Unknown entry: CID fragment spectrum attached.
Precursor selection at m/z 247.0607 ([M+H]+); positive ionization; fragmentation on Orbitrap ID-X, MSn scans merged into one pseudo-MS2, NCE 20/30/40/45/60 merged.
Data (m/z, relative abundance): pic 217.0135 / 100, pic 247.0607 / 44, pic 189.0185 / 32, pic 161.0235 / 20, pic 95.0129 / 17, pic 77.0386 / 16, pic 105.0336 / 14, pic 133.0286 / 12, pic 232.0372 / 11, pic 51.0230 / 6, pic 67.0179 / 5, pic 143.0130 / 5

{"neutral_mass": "246.0528", "diagnostic_ions": "77.0386 = phenyl", "formula": "C13H10O5", "smiles": "COc1c2ccoc2c(OC)c2oc(=O)ccc12", "name": "Isopimpinellin"}
